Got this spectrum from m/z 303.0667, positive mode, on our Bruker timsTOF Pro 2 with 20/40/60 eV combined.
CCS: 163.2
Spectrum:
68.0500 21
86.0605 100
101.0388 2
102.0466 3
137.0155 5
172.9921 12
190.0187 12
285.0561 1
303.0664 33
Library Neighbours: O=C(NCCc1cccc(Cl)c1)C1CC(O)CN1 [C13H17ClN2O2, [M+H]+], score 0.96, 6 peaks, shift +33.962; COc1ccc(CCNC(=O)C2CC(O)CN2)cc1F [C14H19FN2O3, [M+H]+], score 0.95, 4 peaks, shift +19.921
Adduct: [M+H]+
Formula: C13H16Cl2N2O2
Groups: amide, alcohol, secondary amine, benzene ring, pyrrolidine, aryl chloride
Smiles: O=C(NCCc1cccc(Cl)c1Cl)C1CC(O)CN1
